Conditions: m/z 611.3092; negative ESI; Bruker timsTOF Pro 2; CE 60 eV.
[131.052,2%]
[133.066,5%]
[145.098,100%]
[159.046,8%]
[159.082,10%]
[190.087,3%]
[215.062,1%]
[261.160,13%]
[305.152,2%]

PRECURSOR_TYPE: [2M-H]-. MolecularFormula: C16H22N2O4. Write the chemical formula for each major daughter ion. 261.160 C15H21N2O2-; 159.046 C10H7O2-; 145.098 C6H13N2O2-; 133.066 C9H9O-. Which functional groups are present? carboxylic acid, amide, tertiary amine, benzene ring. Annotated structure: CN(C)CCN(CC(=O)O)C(=O)C1CCOc2ccccc21. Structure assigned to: 2-[1-(3,4-dihydro-2H-1-benzopyran-4-yl)-N-[2-(dimethylamino)ethyl]formamido]acetic acid.
